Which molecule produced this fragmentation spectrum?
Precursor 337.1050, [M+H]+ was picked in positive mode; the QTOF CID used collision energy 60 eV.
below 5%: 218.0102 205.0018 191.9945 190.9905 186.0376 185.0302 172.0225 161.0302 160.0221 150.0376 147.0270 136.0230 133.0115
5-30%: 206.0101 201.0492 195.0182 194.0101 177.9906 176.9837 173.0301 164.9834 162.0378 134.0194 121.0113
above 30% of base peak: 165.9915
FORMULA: C16H20N2O2S2
GROUPS: amide, thiophene, thiazole
SMILES: CC(=O)N1CCc2sc(-c3csc(COC(C)C)n3)cc2C1
